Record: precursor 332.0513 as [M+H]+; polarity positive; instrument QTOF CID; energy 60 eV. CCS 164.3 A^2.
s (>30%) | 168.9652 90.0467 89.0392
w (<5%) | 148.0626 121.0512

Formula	C14H14BrN5
Smiles	CCn1cnc2c(NCc3ccccc3Br)ncnc21
